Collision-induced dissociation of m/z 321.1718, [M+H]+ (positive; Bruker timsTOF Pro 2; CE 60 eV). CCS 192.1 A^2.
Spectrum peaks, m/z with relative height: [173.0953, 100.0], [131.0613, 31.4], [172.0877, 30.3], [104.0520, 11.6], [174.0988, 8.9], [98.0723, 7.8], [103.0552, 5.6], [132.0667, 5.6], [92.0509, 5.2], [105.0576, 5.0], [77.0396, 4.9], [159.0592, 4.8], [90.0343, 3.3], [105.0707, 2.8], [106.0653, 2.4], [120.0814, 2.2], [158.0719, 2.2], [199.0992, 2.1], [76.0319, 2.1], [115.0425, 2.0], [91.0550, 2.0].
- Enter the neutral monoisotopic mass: 320.1637
- Which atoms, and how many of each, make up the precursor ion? C19H21N4O+
- List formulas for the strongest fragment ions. 172.0877 C10H10N3+; 104.0520 C7H6N+; 98.0723 C4H8N3+
- How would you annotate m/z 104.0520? C7H6N+
- Loss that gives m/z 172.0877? C9H11NO
- Substructure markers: 77.0396 = phenyl
- Identify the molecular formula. C19H20N4O
- Number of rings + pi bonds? 12
- Which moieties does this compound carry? amide; benzene ring
- Suggested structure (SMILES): Cc1ccc(C)c(NC(=O)c2ccc(-n3nc(C)nc3C)cc2)c1
